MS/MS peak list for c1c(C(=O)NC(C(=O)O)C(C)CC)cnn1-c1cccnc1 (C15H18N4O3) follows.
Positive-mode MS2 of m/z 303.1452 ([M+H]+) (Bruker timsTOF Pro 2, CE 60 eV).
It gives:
78.0349 6 C5H4N+
79.0426 32 C5H5N+
89.0393 5
90.0355 2
90.0473 10
105.0455 6
118.0532 12
121.0403 8
144.0569 11 C8H6N3+
145.0491 100
146.0435 5
146.0698 5
171.0679 2 C9H7N4+
172.0513 11 C9H6N3O+
189.0779 3 C9H9N4O+
213.0771 2 C11H9N4O+
CCS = 185.7
